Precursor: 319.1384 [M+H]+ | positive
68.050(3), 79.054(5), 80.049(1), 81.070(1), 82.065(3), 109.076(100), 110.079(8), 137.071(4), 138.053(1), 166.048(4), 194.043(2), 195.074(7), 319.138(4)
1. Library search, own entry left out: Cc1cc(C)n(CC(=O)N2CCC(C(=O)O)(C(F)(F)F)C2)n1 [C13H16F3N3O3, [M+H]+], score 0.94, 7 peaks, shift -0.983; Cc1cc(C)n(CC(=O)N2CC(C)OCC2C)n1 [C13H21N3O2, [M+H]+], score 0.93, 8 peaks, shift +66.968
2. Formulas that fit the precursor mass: C16H19FN4S (-1.0 ppm), C13H17F3N4O2 (+2.4 ppm), C10H18N6O6 (+7.4 ppm), C8H24ClN6O3P (-7.8 ppm), C8H15F5N8 (-9.0 ppm); 44 CHNOPSFCl formulas within 10 ppm
3. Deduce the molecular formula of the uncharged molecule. C13H17F3N4O2
4. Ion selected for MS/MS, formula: C13H18F3N4O2+
5. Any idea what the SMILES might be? Cc1cc(C)n(CC(=O)N2CC(C(N)=O)C(C(F)(F)F)C2)n1
6. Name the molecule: (3S,4S)-1-[2-(3,5-dimethyl-1H-pyrazol-1-yl)acetyl]-4-(trifluoromethyl)pyrrolidine-3-carboxamide
7. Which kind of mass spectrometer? Bruker timsTOF Pro 2
8. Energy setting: 40 eV
9. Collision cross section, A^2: 163.3
